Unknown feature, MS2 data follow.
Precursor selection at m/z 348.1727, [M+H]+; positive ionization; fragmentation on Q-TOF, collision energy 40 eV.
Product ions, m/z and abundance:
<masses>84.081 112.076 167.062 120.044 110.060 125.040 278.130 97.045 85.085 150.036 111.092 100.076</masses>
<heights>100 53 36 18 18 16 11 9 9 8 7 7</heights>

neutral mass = 347.1645
formula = C18H22FN3O3
rdbe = 9
groups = amide; benzene ring; piperidine; aryl fluoride
smiles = C1CCN(C(=O)CCC)CC1c1nc(COc2ccccc2F)no1
